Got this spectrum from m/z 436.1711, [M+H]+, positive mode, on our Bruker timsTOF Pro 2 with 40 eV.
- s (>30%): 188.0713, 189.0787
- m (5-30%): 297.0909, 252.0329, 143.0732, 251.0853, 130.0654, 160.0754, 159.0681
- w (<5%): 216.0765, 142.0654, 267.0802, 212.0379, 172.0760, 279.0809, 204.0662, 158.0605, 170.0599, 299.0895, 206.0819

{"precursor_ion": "C21H27FN3O4S+", "fragments": "252.0329 C11H10NO4S+, 189.0787 C11H11NO2+, 160.0754 C10H10NO+, 143.0732 C10H9N+, 130.0654 C9H8N+", "formula": "C21H26FN3O4S", "rdbe": "10", "smiles": "CN(C)S(=O)(=O)c1ccc(N2CCOCC2)c(C(=O)NCCc2ccc(F)cc2)c1"}
